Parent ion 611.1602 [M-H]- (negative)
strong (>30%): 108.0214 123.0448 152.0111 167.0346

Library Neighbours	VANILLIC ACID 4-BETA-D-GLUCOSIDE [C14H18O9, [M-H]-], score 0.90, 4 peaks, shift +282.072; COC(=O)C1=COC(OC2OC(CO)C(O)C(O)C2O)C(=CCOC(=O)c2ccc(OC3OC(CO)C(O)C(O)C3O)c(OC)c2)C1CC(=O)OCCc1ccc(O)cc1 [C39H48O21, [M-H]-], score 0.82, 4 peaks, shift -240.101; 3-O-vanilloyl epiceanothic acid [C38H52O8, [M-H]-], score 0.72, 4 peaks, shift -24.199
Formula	C27H32O16
Precursor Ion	C27H31O16-
Class	Hydrolyzable tannins
Smiles	COc1cc(C(=O)OCC2(O)COC(OC3C(Oc4ccc(C(=O)O)cc4OC)OC(CO)C(O)C3O)C2O)ccc1O
Instrument	Orbitrap ID-X
Collision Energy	NCE 60
